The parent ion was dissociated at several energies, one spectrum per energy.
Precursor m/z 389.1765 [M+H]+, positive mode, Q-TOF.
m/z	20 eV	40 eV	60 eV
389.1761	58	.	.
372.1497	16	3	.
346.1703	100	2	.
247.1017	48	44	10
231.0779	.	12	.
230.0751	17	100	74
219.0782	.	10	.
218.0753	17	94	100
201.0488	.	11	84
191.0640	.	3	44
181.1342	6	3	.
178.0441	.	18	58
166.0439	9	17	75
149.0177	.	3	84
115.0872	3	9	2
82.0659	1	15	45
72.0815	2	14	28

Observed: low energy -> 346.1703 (C17H24N5OS+) base peak; high energy -> 218.0753 (C11H12N3S+) base peak.
{"fragments": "372.1497 C18H22N5O2S+, 346.1703 C17H24N5OS+, 247.1017 C12H15N4S+, 230.0751 C12H12N3S+, 218.0753 C11H12N3S+, 201.0488 C11H9N2S+, 178.0441 C8H8N3S+, 166.0439 C7H8N3S+", "formula": "C18H24N6O2S", "smiles": "N1(C(=O)C(CCC)NC(N)=O)CC2C(C1)C2Nc1ncnc2scc(C)c12"}
